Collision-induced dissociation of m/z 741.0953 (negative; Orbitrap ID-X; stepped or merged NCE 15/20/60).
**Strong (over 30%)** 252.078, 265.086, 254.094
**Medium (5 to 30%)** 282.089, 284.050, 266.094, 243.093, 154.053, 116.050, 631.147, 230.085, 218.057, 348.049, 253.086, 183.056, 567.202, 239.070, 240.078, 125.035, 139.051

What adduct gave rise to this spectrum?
[M+HCOO]-
Exact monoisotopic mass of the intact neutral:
696.0953
Which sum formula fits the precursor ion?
C31H29N6O8S4-
Interpret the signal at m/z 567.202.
C30H27N6O6-
What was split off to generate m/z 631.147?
CH2O2S2
Formula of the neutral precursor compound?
C30H28N6O6S4
Double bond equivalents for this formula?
20
Ontology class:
Organoheterocyclic compounds / Indoles and derivatives
Proposed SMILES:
CN1C(=O)C23CC4(C56CC78SSC(CO)(C(=O)N7C5Nc5ccccc56)N(C)C8=O)c5ccccc5NC4N2C(=O)C1(CO)SS3
Which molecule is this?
Chaetocin
Which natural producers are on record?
Chaetomium virescens, Chaetomium minutum
